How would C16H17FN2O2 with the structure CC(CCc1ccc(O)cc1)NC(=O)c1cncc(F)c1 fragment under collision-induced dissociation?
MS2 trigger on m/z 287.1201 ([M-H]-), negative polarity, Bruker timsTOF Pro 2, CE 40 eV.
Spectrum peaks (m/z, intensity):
| mz | INTENSITY | Annotation |
| ---: | ---: | ---: |
| 96.0258 | 100 | C5H3FN- |
| 119.0507 | 17 | C8H7O- |
| 76.0198 | 17 | C5H2N- |
Collision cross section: 165.2
